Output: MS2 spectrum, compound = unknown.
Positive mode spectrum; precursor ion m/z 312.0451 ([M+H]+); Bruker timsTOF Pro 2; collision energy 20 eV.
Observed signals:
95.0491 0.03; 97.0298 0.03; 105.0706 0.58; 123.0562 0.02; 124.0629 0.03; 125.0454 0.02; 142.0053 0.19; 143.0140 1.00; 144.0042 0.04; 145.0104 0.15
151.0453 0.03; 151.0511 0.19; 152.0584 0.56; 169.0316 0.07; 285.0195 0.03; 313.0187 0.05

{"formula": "C14H14ClNO3S", "smiles": "Cc1ccc(C)c(S(=O)(=O)Nc2cc(Cl)ccc2O)c1", "name": "N-(5-chloro-2-hydroxyphenyl)-2,5-dimethylbenzene-1-sulfonamide"}
